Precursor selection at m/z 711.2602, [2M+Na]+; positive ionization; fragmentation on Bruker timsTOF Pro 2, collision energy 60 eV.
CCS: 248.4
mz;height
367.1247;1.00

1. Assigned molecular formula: C16H19F3N2O3
